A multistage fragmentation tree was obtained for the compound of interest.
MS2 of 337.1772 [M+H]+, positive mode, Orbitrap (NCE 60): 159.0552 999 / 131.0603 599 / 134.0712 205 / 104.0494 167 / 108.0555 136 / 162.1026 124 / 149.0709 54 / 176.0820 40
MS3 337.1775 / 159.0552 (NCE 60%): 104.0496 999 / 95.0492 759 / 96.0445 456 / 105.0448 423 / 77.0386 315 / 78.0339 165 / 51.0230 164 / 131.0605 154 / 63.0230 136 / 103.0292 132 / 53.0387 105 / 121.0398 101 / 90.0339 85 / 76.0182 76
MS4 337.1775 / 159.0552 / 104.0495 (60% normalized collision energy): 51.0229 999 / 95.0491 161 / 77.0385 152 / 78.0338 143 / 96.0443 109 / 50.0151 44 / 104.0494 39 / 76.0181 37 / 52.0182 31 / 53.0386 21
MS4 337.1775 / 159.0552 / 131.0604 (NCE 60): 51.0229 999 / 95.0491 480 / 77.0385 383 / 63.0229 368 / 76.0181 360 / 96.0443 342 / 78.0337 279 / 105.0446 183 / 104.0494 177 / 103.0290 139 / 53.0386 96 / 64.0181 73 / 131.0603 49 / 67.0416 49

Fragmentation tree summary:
C18H21N6O+, minus C9H14N4 gives C9H7N2O+, minus C2HNO gives C7H6N+
C18H21N6O+, minus C9H14N4 gives C9H7N2O+, minus CO gives C8H7N2+
{"formula": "C18H20N6O", "smiles": "Cc1cnc2cc(C(=O)NC3CCCN(c4ncccn4)C3)ccn12"}
